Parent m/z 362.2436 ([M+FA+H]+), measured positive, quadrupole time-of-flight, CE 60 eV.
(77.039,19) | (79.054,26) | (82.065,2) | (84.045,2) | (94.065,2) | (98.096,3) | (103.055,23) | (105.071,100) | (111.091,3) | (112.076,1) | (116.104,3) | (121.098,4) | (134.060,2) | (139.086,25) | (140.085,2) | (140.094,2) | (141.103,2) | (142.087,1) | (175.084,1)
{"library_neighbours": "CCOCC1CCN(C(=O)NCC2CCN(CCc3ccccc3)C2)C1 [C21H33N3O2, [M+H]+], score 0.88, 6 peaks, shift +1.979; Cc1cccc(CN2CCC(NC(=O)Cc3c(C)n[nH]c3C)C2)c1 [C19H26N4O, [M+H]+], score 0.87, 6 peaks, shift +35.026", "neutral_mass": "315.2311", "candidate_formulas": "C9H27F2N9O (+0.6 ppm), C19H29N3O (-0.7 ppm), C14H29F4N3 (+3.4 ppm), C18H34ClNO (-6.5 ppm); 7 CHNOPSFCl formulas within 10 ppm", "formula": "C19H29N3O", "smiles": "CC(Nc1ccc(CC(=O)N2CCN(C)CC2)cc1)C1(C)CC1"}
